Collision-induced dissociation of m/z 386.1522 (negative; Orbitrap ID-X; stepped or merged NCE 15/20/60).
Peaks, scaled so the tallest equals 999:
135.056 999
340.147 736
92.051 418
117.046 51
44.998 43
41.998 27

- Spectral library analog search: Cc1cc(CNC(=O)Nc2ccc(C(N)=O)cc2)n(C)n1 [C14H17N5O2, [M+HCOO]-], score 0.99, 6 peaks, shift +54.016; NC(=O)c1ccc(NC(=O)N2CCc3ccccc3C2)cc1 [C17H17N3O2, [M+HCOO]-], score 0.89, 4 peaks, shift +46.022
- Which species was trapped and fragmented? [M+HCOO]-
- Composition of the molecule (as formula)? C19H20FN3O2
- What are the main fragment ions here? 340.147 C19H19FN3O2-, 135.056 C7H7N2O-, 92.051 C6H6N-
- Diagnostic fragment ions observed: 41.998 = cyanate
- What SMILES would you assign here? NC(=O)c1ccc(NC(=O)N2CCCC2Cc2ccc(F)cc2)cc1
